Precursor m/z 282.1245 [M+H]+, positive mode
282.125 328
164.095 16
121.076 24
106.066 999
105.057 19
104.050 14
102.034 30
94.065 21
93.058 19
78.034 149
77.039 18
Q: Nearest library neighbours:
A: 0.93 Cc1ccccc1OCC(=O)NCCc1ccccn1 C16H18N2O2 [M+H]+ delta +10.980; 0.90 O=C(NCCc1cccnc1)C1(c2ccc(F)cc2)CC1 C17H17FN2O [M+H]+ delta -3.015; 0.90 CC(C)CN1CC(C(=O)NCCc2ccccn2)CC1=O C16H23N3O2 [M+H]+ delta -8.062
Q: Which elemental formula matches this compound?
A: C16H15N3O2
Q: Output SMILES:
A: N#Cc1ccc(OCC(=O)NCCc2ccccn2)cc1
Q: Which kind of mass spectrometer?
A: Bruker timsTOF Pro 2
Q: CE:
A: stepped 20/40/60 eV
Q: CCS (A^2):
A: 172.7
